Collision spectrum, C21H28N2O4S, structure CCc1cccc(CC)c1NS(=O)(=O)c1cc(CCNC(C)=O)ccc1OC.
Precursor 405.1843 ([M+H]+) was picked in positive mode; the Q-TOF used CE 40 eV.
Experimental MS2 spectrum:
119.074 3; 120.082 7; 134.097 53; 148.113 4; 149.121 100; 164.108 3; 165.115 3; 282.186 3; 346.148 6
CCS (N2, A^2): 188.5
